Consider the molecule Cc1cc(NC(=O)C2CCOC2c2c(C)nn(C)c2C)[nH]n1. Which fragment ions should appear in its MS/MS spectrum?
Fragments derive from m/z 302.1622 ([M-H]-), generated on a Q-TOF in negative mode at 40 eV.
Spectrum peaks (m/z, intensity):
272.147;0.20|162.069;0.27 C8H8N3O-|122.060;0.16 C7H8NO-|122.036;0.83 C5H4N3O-|96.056;1.00 C4H6N3-
